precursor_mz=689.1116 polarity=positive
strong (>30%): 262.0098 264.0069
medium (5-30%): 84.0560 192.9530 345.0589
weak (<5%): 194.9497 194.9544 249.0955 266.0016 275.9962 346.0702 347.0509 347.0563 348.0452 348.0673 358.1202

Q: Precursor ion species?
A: [2M+H]+
Q: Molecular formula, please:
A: C13H14ClFN4O2S
Q: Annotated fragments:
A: 262.0098 C10H10ClFNO2S+, 84.0560 C3H6N3+
Q: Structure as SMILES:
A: C1CC(c2nncn2C)N(S(=O)(=O)c2ccc(Cl)cc2F)C1
Q: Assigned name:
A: 3-[1-(4-chloro-2-fluorobenzenesulfonyl)pyrrolidin-2-yl]-4-methyl-4H-1,2,4-triazole
Q: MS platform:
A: Bruker timsTOF Pro 2
Q: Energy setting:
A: 60 eV
Q: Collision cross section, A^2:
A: 245.1
